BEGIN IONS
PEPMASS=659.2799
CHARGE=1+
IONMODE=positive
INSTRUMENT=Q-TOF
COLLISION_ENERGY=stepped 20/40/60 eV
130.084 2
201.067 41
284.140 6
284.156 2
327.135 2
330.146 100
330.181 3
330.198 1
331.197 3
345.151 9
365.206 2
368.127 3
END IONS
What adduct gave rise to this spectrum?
[2M+H]+
Computed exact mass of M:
329.1376
Q: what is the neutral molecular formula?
C17H19N3O4
Determine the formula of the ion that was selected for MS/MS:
C34H39N6O8+
Compound:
1-[3-(4-methoxyphenyl)-1H-pyrazole-5-carbonyl]-3-methylpyrrolidine-3-carboxylic acid
SMILES:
COc1ccc(-c2cc(C(=O)N3CCC(C)(C(=O)O)C3)[nH]n2)cc1
